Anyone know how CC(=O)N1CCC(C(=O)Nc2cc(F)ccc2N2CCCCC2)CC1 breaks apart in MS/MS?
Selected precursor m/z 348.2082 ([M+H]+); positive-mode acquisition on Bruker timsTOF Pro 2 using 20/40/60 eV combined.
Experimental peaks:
84.081 36 C5H10N+
94.065 4 C6H8N+
112.076 48 C6H10NO+
126.092 13 C7H12NO+
154.087 3 C8H12NO2+
193.114 2 C11H14FN2+
195.130 4 C11H16FN2+
330.197 3 C19H25FN3O+
348.209 100 C19H27FN3O2+
Ion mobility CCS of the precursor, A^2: 177.5
